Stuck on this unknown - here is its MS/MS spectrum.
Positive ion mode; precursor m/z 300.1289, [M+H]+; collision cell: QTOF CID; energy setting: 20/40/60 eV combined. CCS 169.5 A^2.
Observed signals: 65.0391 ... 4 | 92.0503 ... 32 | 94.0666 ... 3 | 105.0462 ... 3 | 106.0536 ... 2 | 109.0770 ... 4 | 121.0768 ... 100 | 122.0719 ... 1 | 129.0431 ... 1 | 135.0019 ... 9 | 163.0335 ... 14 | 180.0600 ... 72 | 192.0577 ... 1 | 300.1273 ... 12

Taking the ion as [M+H]+, the neutral mass is 300.1289 - 1.0073 = 299.1216 Da.
formula_candidates=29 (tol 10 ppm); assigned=C15H17N5S; error=+3.9 ppm; rdbe=10
Fragment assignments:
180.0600 C8H10N3S+, loss of C7H8N2
163.0335 C8H7N2S+, loss of C7H11N3
135.0019 C6H3N2S+, loss of C9H15N3
121.0768 C7H9N2+, loss of C8H9N3S
92.0503 C6H6N+, loss of C9H12N4S
Portions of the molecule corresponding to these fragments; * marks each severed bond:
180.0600 *Nc1nc(CC)nc2sccc12
163.0335 *c1nc(CC)nc2sccc12
135.0019 *c1nc(*)c2ccsc2n1
121.0768 *Cc1ncccc1NC
ID: CCc1nc(NCc2ncccc2NC)c2ccsc2n1  FORMULA: C15H17N5S
